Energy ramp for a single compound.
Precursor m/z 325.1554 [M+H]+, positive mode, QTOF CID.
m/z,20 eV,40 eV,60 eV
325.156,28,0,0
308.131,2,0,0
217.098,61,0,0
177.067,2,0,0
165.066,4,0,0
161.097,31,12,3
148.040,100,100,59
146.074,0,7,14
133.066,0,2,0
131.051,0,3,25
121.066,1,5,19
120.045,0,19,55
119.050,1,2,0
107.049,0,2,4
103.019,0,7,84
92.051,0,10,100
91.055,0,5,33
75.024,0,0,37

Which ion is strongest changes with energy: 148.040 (C8H6NO2+) at the low end, 92.051 (C6H6N+) at the high end.
1. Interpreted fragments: 217.098 C12H13N2O2+, 161.097 C11H13O+, 148.040 C8H6NO2+, 146.074 C10H10O+, 131.051 C9H7O+, 121.066 C8H9O+, 120.045 C7H6NO+, 103.019 C7H3O+
2. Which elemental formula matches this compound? C19H20N2O3
3. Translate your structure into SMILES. COc1ccccc1C1CCCN1C(=O)c1cccc(C(N)=O)c1
